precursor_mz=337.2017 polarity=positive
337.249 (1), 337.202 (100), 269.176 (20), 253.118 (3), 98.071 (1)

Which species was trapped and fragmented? [M+H]+
Formulas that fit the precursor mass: C16H29FO6 (-1.2 ppm), C12H25F5N4O (-1.3 ppm), C20H24N4O (-1.7 ppm), C17H33FOS2 (-3.8 ppm); 13 CHNOPSFCl formulas within 5 ppm
Top-ranked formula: C20H24N4O
Give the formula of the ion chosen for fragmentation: C20H25N4O+
Fragment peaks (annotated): 269.176 C16H21N4+
Enter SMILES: Cc1cc(C)ccc1-c1ccc(N2CCN(C(=O)C3CC3)CC2)nn1
Instrument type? Orbitrap ID-X
Energy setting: NCE 20
